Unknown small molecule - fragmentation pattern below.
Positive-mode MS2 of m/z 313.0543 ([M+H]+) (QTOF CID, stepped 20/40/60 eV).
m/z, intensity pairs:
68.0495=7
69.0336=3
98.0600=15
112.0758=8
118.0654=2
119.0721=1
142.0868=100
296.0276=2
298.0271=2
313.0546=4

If [M+H]+ is correct, the neutral compound is 313.0543 - 1.0073 = 312.0470 Da.
The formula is C13H17BrN2O2 (-1.0 ppm, RDBE 6).
Observed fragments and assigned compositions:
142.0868 C7H12NO2+, loss of C6H6BrN
112.0758 C6H10NO+, loss of C7H8BrNO
98.0600 C5H8NO+, loss of C8H10BrNO
69.0336 C4H5O+, loss of C9H13BrN2O
68.0495 C4H6N+, loss of C9H12BrNO2
For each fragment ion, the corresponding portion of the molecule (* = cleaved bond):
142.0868 *CCNC(=O)C1CCOC1
69.0336 *C1CCOC1
Match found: C13H17BrN2O2 / C1(C(=O)NCCNc2cccc(Br)c2)CCOC1
